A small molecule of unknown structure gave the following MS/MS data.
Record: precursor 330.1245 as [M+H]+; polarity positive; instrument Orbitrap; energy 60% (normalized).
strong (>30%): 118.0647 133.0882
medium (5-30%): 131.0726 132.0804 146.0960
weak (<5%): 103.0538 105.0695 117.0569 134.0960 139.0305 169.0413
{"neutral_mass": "329.1183", "precursor_ion": "C19H21ClNO2+", "formula": "C19H20ClNO2", "groups": "amide, benzene ring, aryl chloride", "smiles": "Cc1cc(OCC(=O)N2c3ccccc3CC2C)cc(C)c1Cl"}
